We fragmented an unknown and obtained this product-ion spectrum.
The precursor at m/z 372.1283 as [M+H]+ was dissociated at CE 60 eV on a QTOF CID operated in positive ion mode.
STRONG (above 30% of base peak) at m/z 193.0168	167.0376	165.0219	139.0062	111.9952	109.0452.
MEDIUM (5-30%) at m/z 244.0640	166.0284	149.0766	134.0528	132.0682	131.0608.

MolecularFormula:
C20H19ClFN3O
Can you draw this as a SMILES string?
O=c1cc(CN2CCC(Cc3ccc(F)cc3)C2)nc2ccc(Cl)cn12
